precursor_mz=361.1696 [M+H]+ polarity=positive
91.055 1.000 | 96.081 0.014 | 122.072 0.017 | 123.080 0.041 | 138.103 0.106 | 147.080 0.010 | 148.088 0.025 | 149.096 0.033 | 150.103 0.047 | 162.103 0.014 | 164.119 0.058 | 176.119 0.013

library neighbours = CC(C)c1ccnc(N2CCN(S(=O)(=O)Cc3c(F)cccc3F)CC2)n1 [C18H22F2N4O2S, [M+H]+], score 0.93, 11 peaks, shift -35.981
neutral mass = 360.1620
candidate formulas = C18H24N4O2S (+0.9 ppm), C17H28O6S (+4.6 ppm), C11H27ClFN6O2P (+4.9 ppm), C11H24F3N6O2P (-7.6 ppm); 74 CHNOPSFCl formulas within 10 ppm
formula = C18H24N4O2S
fragments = 164.119 C9H14N3+, 138.103 C7H12N3+, 91.055 C7H7+
diagnostic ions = 91.055 = benzyl/tropylium
smiles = CC(C)c1ccnc(N2CCN(S(=O)(=O)Cc3ccccc3)CC2)n1
instrument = Bruker timsTOF Pro 2
collision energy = 60 eV
ccs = 181.4
